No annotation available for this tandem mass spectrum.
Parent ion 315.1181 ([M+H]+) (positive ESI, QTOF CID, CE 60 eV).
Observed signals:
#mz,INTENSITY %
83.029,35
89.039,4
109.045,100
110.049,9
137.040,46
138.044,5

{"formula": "C14H19FN2O3S", "groups": "amide; sulfonamide; benzene ring; piperazine; aryl fluoride", "smiles": "Cc1ccc(F)c(C(=O)N2CCN(S(C)(=O)=O)C(C)C2)c1"}
